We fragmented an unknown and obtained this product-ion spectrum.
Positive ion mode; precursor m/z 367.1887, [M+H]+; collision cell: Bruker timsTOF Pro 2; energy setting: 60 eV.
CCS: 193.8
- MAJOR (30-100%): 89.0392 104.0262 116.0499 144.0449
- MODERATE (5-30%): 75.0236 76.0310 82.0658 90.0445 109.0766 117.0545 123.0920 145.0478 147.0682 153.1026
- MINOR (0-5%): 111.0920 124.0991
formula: C19H22N6O2
groups: amide, benzene ring, morpholine, pyrazole
smiles: Cc1nn(C)c(C)c1C1COCCN1C(=O)c1ccc(-n2ccnn2)cc1
